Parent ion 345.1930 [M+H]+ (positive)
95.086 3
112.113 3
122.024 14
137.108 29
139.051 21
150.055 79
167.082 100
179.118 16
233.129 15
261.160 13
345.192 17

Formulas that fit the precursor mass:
C18H24N4O3 (+2.6 ppm), C16H26F2N4S (+3.2 ppm), C14H28F3N2O2P (+4.9 ppm), C15H25F5N2O (-8.7 ppm); 42 CHNOPSFCl formulas within 10 ppm
Formula:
C18H24N4O3
Candidate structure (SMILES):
CCOc1ncccc1C(=O)NC1(c2noc(C)n2)CCCCCC1
MS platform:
Bruker timsTOF Pro 2
Collision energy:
20 eV
Collision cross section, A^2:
179.8
